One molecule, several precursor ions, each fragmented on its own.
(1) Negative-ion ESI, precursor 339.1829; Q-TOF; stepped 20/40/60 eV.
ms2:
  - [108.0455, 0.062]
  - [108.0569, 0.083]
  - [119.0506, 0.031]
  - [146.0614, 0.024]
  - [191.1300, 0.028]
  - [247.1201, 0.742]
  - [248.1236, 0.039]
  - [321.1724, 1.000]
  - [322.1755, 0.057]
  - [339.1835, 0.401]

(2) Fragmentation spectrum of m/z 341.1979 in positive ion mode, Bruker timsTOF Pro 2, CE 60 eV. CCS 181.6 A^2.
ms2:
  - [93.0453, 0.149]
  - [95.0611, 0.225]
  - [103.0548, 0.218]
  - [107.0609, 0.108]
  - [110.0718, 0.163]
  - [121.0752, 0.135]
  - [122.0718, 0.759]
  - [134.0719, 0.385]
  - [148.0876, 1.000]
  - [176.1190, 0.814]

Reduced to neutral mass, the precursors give 340.1902 from 339.1829 as [M-H]-, 340.1906 from 341.1979 as [M+H]+.
FORMULA	C19H24N4O2
FRAGMENTS	from the [M-H]- precursor, 321.1724 C19H21N4O-, 247.1201 C12H15N4O2-, 119.0506 C8H7O-, 108.0569 C5H6N3-, 108.0455 C6H6NO-
SMILES	Cc1ccc(N2CCCC(NC(=O)C(O)Cc3ccccc3)C2)nn1
